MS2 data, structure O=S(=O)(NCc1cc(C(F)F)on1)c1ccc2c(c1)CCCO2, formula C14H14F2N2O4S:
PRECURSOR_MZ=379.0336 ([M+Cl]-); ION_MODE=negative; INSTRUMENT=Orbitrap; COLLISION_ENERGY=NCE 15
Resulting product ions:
{"masses": [61.988, 118.011, 174.956, 242.944, 343.057], "heights": [19, 100, 16, 10, 18], "annotation": ["", "C4H2F2NO-", "", "", "C14H13F2N2O4S-"]}
